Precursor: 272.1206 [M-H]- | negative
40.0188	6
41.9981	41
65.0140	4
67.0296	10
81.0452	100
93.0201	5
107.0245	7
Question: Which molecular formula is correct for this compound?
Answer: C15H16FN3O
Question: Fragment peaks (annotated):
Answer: 107.0245 C5H3N2O-; 81.0452 C4H5N2-; 67.0296 C3H3N2-; 41.9981 CNO-; 40.0188 C2H2N-
Question: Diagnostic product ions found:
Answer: 41.9981 = cyanate
Question: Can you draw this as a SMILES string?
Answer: CC1(c2ccc(F)cc2)CC1NC(=O)Cc1ccn[nH]1
Question: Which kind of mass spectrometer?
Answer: Orbitrap ID-X
Question: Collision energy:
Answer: 60% (normalized)
